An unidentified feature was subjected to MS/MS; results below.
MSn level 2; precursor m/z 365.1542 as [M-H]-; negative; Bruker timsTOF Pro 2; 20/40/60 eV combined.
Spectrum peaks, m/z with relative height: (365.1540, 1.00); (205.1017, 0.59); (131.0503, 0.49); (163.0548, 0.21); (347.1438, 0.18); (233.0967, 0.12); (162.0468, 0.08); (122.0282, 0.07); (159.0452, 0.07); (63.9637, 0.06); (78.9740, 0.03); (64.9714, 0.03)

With [M-H]- as the ion type, we get M = 365.1542 + 1.0073 = 366.1615.
For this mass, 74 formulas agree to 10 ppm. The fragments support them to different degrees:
C16H20F2N6O2 -0.3 ppm, 90%
C18H26N2O4S +0.4 ppm, 94%
C12H27N6O3PS +3.2 ppm, 83%
C11H23FN8O3S +4.6 ppm, 81%
Top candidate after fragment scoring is C18H26N2O4S at +0.4 ppm with RDBE 7.
Given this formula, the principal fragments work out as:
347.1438 C18H23N2O3S-, loss of water (H2O)
233.0967 C9H17N2O3S-, loss of C9H8O
205.1017 C8H17N2O2S-, loss of C10H8O2
163.0548 C5H11N2O2S-, loss of C13H14O2
162.0468 C5H10N2O2S-, loss of C13H15O2
131.0503 C9H7O-, loss of C9H18N2O3S
122.0282 C3H8NO2S-, loss of C15H17NO2
Which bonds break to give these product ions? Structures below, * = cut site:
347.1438 *C1(C(=O)N2CCC(NS(=O)(=O)CCC)CC2)Cc2ccccc2C1
233.0967 *C(=O)N1CCC(NS(=O)(=O)CCC)CC1
205.1017 *N1CCC(NS(=O)(=O)CCC)CC1
163.0548 *N1CCC(NS(*)(=O)=O)CC1
The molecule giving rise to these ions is CCCS(=O)(=O)NC1CCN(C(=O)C2(O)Cc3ccccc3C2)CC1 (C18H26N2O4S).
